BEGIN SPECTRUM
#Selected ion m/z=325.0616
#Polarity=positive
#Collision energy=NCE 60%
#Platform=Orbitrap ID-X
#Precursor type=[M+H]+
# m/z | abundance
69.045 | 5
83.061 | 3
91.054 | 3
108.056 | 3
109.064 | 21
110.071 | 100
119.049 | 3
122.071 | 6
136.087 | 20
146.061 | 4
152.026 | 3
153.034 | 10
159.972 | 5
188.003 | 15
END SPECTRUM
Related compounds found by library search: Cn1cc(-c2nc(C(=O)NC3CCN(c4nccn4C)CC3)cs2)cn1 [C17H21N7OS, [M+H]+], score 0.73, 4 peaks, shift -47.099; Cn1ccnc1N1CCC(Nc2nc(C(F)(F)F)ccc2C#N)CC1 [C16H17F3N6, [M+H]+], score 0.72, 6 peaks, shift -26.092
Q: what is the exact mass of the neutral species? 324.0545
Formula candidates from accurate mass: C14H14Cl2N4O (-0.4 ppm), C11H15Cl2FN4O2 (-4.0 ppm), C10H6F6N6 (-4.6 ppm); 51 CHNOPSFCl formulas within 5 ppm
Molecular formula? C14H14Cl2N4O
Formula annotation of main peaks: 188.003 C8H8Cl2N+; 152.026 C8H7ClN+; 136.087 C7H10N3+; 122.071 C6H8N3+; 110.071 C5H8N3+; 109.064 C5H7N3+; 108.056 C5H6N3+; 69.045 C3H5N2+
Elucidated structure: CC(C(=O)Nc1cc(Cl)ccc1Cl)N1CCn2ccnc21
